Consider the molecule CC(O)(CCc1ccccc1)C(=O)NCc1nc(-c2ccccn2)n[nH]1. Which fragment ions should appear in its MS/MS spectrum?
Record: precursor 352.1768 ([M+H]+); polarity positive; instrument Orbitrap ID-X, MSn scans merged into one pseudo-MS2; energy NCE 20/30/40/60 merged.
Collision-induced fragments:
low (≤ 5 %): [95.049 / 115.054 / 121.065 / 128.062]
mid (5–30 %): [65.039 / 77.039 / 78.034 / 159.066 / 176.093]
high (> 30 %): [51.023 / 91.054 / 96.044 / 104.049 / 105.045 / 131.060 / 131.085]
